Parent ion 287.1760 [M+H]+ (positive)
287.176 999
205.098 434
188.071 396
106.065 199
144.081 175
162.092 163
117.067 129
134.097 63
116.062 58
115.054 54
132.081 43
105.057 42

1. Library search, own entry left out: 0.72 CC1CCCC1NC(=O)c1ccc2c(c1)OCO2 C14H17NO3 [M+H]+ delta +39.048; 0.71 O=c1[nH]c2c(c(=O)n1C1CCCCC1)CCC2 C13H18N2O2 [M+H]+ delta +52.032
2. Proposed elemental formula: C17H22N2O2
3. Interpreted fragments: 205.098 C11H13N2O2+; 188.071 C11H10NO2+; 106.065 C7H8N+
4. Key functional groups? amide; lactam; benzene ring
5. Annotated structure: O=C1CCCc2cc(C(=O)NC3CCCCC3)ccc2N1
6. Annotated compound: N-cyclohexyl-2-oxo-2,3,4,5-tetrahydro-1H-1-benzazepine-7-carboxamide
7. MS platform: Bruker timsTOF Pro 2
8. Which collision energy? stepped 20/40/60 eV
9. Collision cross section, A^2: 177.9
